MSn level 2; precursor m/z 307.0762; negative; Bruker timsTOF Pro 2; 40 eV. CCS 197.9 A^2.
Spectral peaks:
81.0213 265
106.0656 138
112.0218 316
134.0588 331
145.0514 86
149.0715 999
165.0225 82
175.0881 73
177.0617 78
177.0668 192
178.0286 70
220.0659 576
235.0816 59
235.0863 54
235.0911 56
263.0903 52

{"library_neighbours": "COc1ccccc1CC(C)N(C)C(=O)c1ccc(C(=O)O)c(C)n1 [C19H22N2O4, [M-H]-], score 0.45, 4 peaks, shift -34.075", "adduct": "[M-H]-", "candidate_formulas": "C10H19ClF2O6 (-1.1 ppm), C14H16N2O4S (+1.3 ppm), C11H15ClF2N4O2 (-5.5 ppm), C7H16F3N4O4P (-8.6 ppm); 63 CHNOPSFCl formulas within 10 ppm", "formula": "C14H16N2O4S", "fragments": "235.0911 C12H15N2OS-, 112.0218 C5H6NS-, 106.0656 C7H8N-", "rdbe": "8", "smiles": "Cc1nc(C(C)(C)NC(=O)c2cc(C(=O)O)co2)sc1C"}
